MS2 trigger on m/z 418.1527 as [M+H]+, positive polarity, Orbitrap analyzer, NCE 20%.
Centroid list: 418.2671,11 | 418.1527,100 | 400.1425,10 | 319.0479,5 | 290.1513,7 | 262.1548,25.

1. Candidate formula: C21H24ClN3O4
2. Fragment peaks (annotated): 400.1425 C21H23ClN3O3+, 319.0479 C15H12ClN2O4+, 262.1548 C14H20N3O2+
3. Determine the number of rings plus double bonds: 11
4. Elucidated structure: O=C(COc1ccc(Cl)cc1)Nc1cc(C(=O)N2CCC(C)CC2)cn(C)c1=O
